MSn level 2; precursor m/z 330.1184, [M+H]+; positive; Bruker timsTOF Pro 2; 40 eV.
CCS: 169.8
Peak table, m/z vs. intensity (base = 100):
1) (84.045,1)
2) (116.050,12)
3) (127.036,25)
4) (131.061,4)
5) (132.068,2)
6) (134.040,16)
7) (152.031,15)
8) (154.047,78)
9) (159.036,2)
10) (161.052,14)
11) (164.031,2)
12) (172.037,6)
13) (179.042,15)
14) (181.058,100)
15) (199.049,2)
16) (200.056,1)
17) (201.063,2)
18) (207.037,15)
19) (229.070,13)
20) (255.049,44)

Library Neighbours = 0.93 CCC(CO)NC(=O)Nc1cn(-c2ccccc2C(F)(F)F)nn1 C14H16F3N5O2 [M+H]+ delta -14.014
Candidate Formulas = C17H22Cl2FN (-0.6 ppm), C13H14F3N5O2 (+3.5 ppm), C8H12F5N9 (-7.5 ppm), C12H22ClF2N3OS (-8.8 ppm), C14H20ClN3O4 (-9.5 ppm); 52 CHNOPSFCl formulas within 10 ppm
Formula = C13H14F3N5O2
Fragments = 255.049 C10H6F3N4O+; 229.070 C9H8F3N4+; 127.036 C7H5F2+
Groups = alcohol; urea; benzene ring; trifluoromethyl
Smiles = CC(O)CNC(=O)Nc1cn(-c2ccccc2C(F)(F)F)nn1
